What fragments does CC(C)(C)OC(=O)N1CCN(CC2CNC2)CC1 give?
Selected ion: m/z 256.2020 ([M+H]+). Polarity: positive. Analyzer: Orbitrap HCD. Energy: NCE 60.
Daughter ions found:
No.|m/e|relative abundance
1|44.0495|6
2|56.0494|18
3|70.0650|24
4|72.0807|5
5|84.0681|10
6|97.0759|17
7|99.0916|100
8|127.1229|5
9|141.0659|7
10|143.0815|58
11|156.1495|41
12|200.1394|14
